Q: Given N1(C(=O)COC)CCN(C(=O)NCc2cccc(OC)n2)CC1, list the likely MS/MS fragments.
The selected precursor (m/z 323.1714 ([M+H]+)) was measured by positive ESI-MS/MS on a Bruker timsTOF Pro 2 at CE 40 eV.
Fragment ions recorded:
'165.066': 21 "C8H9N2O2+", '159.114': 6 "C7H15N2O2+", '125.071': 5 "C6H9N2O+", '122.060': 100 "C7H8NO+", '116.071': 4 "C5H10NO2+", '79.055': 4, '77.039': 4 "C6H5+"
Collision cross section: 166.3
